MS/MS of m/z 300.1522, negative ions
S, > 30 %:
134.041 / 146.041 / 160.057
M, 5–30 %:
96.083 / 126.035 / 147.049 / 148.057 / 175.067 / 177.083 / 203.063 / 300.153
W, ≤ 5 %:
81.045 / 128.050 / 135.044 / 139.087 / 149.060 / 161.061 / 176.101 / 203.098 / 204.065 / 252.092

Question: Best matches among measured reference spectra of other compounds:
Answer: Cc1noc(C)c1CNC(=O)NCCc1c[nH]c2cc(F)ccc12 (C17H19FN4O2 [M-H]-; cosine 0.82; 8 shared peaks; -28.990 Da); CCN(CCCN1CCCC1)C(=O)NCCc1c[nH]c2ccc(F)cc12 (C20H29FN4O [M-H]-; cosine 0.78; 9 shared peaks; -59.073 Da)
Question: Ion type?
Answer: [M-H]-
Question: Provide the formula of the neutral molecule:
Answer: C17H20FN3O
Question: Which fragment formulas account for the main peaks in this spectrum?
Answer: 160.057 C10H7FN-, 148.057 C9H7FN-, 147.049 C9H6FN-, 146.041 C9H5FN-, 134.041 C8H5FN-
Question: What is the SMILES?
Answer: C=CCN(C(=O)NCCc1c[nH]c2ccc(F)cc12)C1CC1
Question: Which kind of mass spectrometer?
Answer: Bruker timsTOF Pro 2
Question: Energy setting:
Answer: 40 eV
Question: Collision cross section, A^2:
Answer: 168.8
